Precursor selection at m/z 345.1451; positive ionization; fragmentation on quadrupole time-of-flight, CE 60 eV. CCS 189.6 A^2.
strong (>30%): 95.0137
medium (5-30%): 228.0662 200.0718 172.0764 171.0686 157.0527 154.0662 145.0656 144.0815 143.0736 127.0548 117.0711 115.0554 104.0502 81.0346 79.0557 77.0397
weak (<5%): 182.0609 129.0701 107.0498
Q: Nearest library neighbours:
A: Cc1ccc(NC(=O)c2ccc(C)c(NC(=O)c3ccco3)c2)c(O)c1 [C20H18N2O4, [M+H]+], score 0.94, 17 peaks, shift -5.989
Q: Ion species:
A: [M+H]+
Q: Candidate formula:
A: C18H20N2O5
Q: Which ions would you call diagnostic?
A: 77.0397 = phenyl
Q: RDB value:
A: 10
Q: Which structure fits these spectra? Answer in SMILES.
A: Cc1ccc(C(=O)NCC(=O)OC(C)C)cc1NC(=O)c1ccco1
